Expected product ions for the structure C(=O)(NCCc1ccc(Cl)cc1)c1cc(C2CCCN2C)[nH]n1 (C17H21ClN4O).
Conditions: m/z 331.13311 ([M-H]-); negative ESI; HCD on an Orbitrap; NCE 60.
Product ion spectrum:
- high: 41.99808 [CNO-]
- mid: 66.03445 [C4H4N-],93.04530 [C5H5N2-],125.01582 [C7H6Cl-],150.10312 [C8H12N3-]
- low: 40.01879 [C2H2N-],81.04527 [C4H5N2-],107.06085 [C6H7N2-]
